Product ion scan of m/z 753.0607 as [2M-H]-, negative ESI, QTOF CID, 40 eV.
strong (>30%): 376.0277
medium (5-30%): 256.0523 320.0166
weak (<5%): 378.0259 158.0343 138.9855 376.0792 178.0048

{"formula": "C15H12ClN5O3S", "smiles": "CS(=O)(=O)c1ccc(Cl)c(C(=O)Nc2cccc(-c3nnn[nH]3)c2)c1", "name": "2-chloro-5-methanesulfonyl-N-[3-(1H-1,2,3,4-tetrazol-5-yl)phenyl]benzamide"}
